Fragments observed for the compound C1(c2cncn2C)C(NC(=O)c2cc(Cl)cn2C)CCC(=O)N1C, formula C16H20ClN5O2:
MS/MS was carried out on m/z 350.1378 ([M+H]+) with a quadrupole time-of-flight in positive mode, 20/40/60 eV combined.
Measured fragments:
strong (above 30% of base peak): m/z 142.0061	350.1388
medium (5-30%): m/z 78.0339	83.0605	86.9997	114.0110	191.1294	192.1134	204.0773
weak (below 5%): m/z 95.0610	268.0848
Collision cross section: 187.4
